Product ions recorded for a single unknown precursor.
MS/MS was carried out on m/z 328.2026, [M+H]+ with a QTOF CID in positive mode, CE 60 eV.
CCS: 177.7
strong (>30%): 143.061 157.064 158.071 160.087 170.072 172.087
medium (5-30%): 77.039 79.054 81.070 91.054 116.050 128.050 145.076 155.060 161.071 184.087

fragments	172.087 C10H10N3+, 158.071 C9H8N3+, 143.061 C9H7N2+
formula	C19H25N3O2
rdbe	9
smiles	n1cnc(N2CCCC2C2COCCC2(C)O)c2c(C)cccc12
